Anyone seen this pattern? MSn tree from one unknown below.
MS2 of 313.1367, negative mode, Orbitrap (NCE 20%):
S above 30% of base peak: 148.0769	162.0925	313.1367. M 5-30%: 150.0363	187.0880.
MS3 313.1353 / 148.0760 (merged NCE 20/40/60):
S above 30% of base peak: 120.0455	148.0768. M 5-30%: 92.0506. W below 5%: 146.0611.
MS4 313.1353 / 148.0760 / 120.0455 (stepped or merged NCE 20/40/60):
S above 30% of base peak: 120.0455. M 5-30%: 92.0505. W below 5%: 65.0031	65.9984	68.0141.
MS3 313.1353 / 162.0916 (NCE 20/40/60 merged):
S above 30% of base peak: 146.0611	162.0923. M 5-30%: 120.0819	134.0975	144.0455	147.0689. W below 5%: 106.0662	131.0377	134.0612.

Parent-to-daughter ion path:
C18H18FN2O2-, minus C9H8FNO gives C9H10NO-, minus C2H4 gives C7H6NO-
C18H18FN2O2-, minus C8H6FNO gives C10H12NO-
What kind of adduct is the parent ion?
[M-H]-
Formula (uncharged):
C18H19FN2O2
Candidate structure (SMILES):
O=C(COc1ccnc2c1CCCC2)NCc1ccccc1F
